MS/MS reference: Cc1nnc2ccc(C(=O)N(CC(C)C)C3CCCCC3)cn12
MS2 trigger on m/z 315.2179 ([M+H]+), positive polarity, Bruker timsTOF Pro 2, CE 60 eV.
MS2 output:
[233.1404, 189]
[188.0702, 66]
[177.0782, 222]
[162.0671, 391]
[160.0513, 66]
[134.0721, 999]
[133.0649, 610]
[132.0565, 389]
[121.0404, 133]
[120.0323, 148]
[119.0247, 230]
[118.0407, 74]
[110.0721, 253]
[108.0567, 428]
[107.0607, 166]
[105.0456, 112]
[93.0454, 566]
[92.0373, 198]
[81.0453, 234]
[78.0350, 88]
